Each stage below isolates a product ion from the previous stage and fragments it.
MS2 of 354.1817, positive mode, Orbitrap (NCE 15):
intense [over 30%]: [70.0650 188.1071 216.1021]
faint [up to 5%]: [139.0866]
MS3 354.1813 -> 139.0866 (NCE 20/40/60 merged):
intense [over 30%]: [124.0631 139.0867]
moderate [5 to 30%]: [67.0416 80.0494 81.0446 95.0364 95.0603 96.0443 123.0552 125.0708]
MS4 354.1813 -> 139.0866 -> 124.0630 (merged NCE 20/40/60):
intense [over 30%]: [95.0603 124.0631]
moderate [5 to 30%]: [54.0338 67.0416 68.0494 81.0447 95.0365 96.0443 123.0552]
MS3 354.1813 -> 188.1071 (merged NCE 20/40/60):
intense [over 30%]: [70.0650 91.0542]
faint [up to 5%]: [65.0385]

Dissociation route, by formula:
C20H24N3O3+ -(C13H13NO2)-> C7H11N2O+ -(CH3)-> C6H8N2O+
C20H24N3O3+ -(C8H10N2O2)-> C12H14NO+
Adduct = [M+H]+
Formula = C20H23N3O3
Smiles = COc1ccc(N(C)C(=O)C2CCCN2C(=O)Cc2ccccc2)cn1
